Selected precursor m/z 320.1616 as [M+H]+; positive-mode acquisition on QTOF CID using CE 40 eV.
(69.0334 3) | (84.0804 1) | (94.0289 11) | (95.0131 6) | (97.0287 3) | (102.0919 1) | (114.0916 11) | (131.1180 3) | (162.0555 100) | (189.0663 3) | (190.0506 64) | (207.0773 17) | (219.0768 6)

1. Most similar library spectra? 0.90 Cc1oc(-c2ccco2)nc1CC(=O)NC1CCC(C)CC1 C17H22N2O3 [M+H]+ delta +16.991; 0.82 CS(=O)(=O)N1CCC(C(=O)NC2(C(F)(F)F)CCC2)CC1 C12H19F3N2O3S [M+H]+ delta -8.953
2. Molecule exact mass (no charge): 319.1532
3. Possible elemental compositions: C8H23ClFN7O3 (+2.6 ppm), C16H21N3O4 (+3.5 ppm), C14H23F2N3OS (+4.2 ppm), C13H25ClF3NO2 (+5.4 ppm), C17H22FN3S (+7.8 ppm); 32 CHNOPSFCl formulas within 10 ppm
4. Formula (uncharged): C16H21N3O4
5. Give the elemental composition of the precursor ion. C16H22N3O4+
6. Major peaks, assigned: 219.0768 C11H11N2O3+; 207.0773 C10H11N2O3+; 190.0506 C10H8NO3+; 162.0555 C9H8NO2+; 114.0916 C6H12NO+; 95.0131 C5H3O2+; 94.0289 C5H4NO+; 69.0334 C4H5O+
7. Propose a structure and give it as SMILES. CCCNC(=O)CCNC(=O)Cc1nc(-c2ccco2)oc1C
